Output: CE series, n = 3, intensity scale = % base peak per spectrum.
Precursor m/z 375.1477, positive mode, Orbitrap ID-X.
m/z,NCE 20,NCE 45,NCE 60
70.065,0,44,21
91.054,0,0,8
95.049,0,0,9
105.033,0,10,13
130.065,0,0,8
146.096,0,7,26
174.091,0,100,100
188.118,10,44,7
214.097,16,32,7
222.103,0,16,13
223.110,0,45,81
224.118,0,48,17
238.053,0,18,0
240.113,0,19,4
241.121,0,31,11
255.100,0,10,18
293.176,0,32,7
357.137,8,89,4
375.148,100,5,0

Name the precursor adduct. [M+H]+. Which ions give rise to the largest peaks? 357.137 C18H21N4O2S+; 240.113 C14H14N3O+; 238.053 C11H12NO3S+; 224.118 C14H14N3+; 222.103 C14H12N3+; 214.097 C12H12N3O+; 105.033 C7H5O+; 70.065 C4H8N+. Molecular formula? C18H22N4O3S. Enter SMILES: C1CC1c1[nH]nc(NC(=O)c2ccc(S(=O)(=O)N3CCCC3)cc2)c1C.
